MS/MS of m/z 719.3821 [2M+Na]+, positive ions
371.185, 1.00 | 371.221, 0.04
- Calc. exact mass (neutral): 348.1962
- Composition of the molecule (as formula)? C18H25FN4O2
- Give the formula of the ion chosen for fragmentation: C36H50F2N8NaO4+
- Which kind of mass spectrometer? Bruker timsTOF Pro 2
- Which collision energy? 20 eV
- CCS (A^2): 256.5
